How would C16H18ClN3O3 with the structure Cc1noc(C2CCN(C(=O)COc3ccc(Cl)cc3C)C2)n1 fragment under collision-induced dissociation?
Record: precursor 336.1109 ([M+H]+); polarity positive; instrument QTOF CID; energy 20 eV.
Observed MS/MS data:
BEGIN PEAKS
mz = 154.0981, abundance = 35
mz = 155.0267, abundance = 16
mz = 166.0981, abundance = 13
mz = 194.0925, abundance = 5
mz = 195.1008, abundance = 34
mz = 318.1008, abundance = 5
mz = 336.1113, abundance = 100
END PEAKS
